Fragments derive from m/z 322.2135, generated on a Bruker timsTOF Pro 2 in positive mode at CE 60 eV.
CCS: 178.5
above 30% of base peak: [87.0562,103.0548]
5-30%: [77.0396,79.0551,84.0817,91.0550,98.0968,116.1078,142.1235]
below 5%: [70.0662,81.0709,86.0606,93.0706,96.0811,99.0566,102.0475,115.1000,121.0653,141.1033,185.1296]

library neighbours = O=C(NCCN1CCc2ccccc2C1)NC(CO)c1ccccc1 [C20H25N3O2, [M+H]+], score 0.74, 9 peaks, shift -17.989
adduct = [M+H]+
neutral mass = 321.2052
formula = C17H27N3O3
precursor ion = C17H28N3O3+
smiles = C(CN1CCOC(C)(C)C1)NC(=O)NC(CO)c1ccccc1
name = 3-[2-(2,2-dimethylmorpholin-4-yl)ethyl]-1-(2-hydroxy-1-phenylethyl)urea
